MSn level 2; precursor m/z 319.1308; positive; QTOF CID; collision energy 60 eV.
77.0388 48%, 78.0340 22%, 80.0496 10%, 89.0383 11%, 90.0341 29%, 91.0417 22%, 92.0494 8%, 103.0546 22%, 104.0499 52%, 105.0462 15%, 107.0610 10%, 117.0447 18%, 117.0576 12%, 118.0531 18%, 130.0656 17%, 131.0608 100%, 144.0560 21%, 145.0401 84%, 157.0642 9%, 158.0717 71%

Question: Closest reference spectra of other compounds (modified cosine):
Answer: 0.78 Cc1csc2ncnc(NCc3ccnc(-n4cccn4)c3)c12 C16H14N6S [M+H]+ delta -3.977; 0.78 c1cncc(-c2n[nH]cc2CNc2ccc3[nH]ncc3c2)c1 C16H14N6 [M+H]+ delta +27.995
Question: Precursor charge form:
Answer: [M+H]+
Question: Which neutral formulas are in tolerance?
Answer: C17H14N6O (+1.9 ppm), C9H24ClN4O4P (+3.6 ppm), C11H24F2N2O2S2 (-3.8 ppm); 55 CHNOPSFCl formulas within 10 ppm
Question: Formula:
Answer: C17H14N6O
Question: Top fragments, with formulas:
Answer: 158.0717 C9H8N3+; 145.0401 C8H5N2O+; 144.0560 C8H6N3+; 118.0531 C7H6N2+; 91.0417 C6H5N+; 90.0341 C6H4N+; 78.0340 C5H4N+; 77.0388 C6H5+
Question: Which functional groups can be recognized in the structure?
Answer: amide; benzene ring; pyridine; pyrazole
Question: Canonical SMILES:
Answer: c1cccc2[nH]nc(C(=O)NCc3ccc(-n4cccn4)nc3)c12
